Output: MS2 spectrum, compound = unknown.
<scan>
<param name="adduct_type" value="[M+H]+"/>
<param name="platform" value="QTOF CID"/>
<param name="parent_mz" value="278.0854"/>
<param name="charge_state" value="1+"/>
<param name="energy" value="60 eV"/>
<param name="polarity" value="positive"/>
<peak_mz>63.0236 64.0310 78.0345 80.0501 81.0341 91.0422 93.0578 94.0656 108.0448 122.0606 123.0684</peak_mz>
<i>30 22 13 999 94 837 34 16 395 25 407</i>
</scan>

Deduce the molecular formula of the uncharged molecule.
C14H15NO3S
Functional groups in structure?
methoxy; benzene ring; pyridine
Best-matching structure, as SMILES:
COc1cccc(S(=O)Cc2cccc(OC)n2)c1
